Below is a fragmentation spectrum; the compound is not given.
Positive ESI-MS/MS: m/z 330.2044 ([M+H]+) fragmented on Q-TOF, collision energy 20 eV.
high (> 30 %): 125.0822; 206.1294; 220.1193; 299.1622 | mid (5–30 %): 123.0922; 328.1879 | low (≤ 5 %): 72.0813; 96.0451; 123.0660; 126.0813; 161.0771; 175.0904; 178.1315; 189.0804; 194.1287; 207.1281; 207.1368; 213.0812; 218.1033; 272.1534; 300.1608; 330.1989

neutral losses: CH5N (methylamine) to 299.1622
formula: C16H23N7O
smiles: Cc1nn(C)c(C)c1C1C(NCc2nccc(N)n2)CC(=O)N1C
